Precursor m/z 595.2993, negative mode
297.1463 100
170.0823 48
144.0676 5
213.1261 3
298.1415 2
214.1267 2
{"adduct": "[2M-H]-", "formula": "C14H22N2O5", "fragments": "297.1463 C14H21N2O5-; 213.1261 C10H17N2O3-; 170.0823 C8H12NO3-; 144.0676 C6H10NO3-", "name": "2-{4-[2-(2-oxoazepan-1-yl)acetyl]morpholin-2-yl}acetic acid", "smiles": "C1C(CC(=O)O)OCCN1C(=O)CN1CCCCCC1=O", "instrument": "Bruker timsTOF Pro 2", "collision_energy": "40 eV", "ccs": "235.6"}
